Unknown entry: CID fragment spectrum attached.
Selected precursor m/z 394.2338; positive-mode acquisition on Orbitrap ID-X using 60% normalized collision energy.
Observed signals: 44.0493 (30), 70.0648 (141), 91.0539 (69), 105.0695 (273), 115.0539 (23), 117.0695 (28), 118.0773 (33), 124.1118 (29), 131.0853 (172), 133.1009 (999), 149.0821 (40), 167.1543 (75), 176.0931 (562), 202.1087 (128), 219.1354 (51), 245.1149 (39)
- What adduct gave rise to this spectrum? [M+H]+
- Which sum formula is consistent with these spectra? C21H27N7O
- Substructure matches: aniline nitrogen, urea, benzene ring, piperazine, pyrazole, pyrimidine
- Putative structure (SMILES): Cc1cc(C)cc(C(C)NC(=O)N2CCN(c3ncnc4c3cnn4C)CC2)c1
- What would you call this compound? N-[1-(3,5-dimethylphenyl)ethyl]-4-{1-methyl-1H-pyrazolo[3,4-d]pyrimidin-4-yl}piperazine-1-carboxamide
